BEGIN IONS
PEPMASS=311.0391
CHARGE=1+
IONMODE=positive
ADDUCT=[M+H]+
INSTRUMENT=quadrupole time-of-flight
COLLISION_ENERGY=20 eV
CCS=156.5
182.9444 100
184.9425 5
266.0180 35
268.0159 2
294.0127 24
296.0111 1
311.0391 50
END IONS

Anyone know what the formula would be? C13H15BrN2O2. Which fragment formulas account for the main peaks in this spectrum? 294.0127 C13H13BrNO2+, 266.0180 C12H13BrNO+, 182.9444 C7H4BrO+. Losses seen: H3N (ammonia) to 294.0127, CH3NO (formamide (or NH3 + CO)) to 266.0180. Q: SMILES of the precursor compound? NC(=O)C1CCN(C(=O)c2ccccc2Br)CC1. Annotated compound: 1-(2-bromobenzoyl)piperidine-4-carboxamide.
